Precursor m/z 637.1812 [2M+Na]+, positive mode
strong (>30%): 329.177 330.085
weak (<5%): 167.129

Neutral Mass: 307.0957
Formula: C17H13N3O3
Precursor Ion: C34H26N6NaO6+
Instrument: Bruker timsTOF Pro 2
Collision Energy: 20/40/60 eV combined
Ccs: 240.1
